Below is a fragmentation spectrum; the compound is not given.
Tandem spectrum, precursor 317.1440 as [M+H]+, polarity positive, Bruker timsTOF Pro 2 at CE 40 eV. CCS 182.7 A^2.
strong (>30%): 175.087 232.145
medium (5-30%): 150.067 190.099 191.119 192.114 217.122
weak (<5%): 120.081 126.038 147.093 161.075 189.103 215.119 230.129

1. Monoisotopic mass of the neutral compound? 316.1358
2. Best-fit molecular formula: C16H20N4OS
3. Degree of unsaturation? 9
4. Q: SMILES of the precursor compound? CC(C)(NC(=O)c1ccc(N2CCCC2)nc1)c1nccs1
5. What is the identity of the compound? 6-(pyrrolidin-1-yl)-N-[2-(1,3-thiazol-2-yl)propan-2-yl]pyridine-3-carboxamide
